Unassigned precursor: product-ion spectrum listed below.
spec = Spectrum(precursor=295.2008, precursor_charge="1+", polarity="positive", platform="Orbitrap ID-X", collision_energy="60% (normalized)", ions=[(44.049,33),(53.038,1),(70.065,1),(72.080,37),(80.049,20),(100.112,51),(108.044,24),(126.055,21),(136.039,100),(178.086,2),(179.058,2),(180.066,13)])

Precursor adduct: [M+H]+
Q: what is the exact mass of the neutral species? 294.1943
Give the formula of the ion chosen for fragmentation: C16H27N2O3+
What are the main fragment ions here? 180.066 C9H10NO3+, 136.039 C7H6NO2+, 126.055 C6H8NO2+, 108.044 C6H6NO+, 100.112 C6H14N+, 80.049 C5H6N+, 72.080 C4H10N+, 44.049 C2H6N+
Propose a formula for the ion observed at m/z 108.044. C6H6NO+
If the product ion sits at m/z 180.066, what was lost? C7H17N
Neutral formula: C16H26N2O3
Count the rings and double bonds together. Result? 5
Is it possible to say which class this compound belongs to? Benzenoids > Benzene and substituted derivatives > Benzoic acids and derivatives
Structural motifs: ester, tertiary amine, aniline nitrogen, benzene ring
Please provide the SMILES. CCCOc1ccc(C(=O)OCCN(CC)CC)cc1N
What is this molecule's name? proparacaine
